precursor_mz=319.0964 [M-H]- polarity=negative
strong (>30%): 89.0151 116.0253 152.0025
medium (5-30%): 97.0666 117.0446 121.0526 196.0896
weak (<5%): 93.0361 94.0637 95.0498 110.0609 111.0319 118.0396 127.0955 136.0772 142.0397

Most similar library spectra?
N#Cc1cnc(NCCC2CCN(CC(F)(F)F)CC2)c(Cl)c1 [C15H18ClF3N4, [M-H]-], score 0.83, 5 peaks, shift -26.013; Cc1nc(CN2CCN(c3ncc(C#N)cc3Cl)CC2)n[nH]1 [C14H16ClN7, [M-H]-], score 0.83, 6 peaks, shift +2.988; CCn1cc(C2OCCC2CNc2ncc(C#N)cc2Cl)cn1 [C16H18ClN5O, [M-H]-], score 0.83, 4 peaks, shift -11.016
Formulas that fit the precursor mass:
C10H22FO8P (+0.1 ppm), C12H21Cl2F3N2 (+0.9 ppm), C15H17ClN4O2 (-1.0 ppm), C8H16F4N6OS (-1.8 ppm), C21H12N4 (-7.9 ppm); 67 CHNOPSFCl formulas within 10 ppm
Empirical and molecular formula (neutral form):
C15H17ClN4O2
Best-matching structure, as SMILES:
CNC(=O)C12CCOCC1CN(c1nccc(C#N)c1Cl)C2
Which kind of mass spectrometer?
Bruker timsTOF Pro 2
Energy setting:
60 eV
Collision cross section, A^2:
175.3
